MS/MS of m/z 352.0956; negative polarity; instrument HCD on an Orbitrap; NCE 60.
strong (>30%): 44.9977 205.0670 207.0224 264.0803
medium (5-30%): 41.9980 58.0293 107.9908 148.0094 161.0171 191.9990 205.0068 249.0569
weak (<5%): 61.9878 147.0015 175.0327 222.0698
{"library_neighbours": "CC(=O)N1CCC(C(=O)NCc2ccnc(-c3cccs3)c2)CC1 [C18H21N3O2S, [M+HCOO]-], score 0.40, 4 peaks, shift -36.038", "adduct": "[M+HCOO]-", "formula": "C14H17N3O3S", "fragments": "264.0803 C12H14N3O2S-, 207.0224 C9H7N2O2S-, 44.9977 CHO2-", "smiles": "COC(=O)c1cnc(NCCCNC(C)=O)c2ccsc12"}
